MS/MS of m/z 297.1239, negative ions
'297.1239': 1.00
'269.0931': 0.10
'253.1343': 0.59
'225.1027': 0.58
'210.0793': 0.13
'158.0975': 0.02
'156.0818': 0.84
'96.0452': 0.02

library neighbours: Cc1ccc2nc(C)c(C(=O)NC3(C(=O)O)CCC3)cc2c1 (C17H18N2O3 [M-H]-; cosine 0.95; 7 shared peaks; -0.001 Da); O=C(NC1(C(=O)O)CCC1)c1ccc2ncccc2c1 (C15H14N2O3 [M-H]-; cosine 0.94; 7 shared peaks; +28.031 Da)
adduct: [M-H]-
candidate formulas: C17H18N2O3 (-1.9 ppm), C9H20ClFN6O2 (-2.9 ppm), C10H23N2O6P (+6.0 ppm); 31 CHNOPSFCl formulas within 10 ppm
formula: C17H18N2O3
precursor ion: C17H17N2O3-
fragments: 253.1343 C16H17N2O-; 225.1027 C14H13N2O-; 156.0818 C11H10N-
smiles: Cc1ccc2cc(C(=O)NC3(C(=O)O)CCC3)c(C)nc2c1
name: 1-(2,7-dimethylquinoline-3-amido)cyclobutane-1-carboxylic acid
instrument: Bruker timsTOF Pro 2
collision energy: stepped 20/40/60 eV
ccs: 180.7
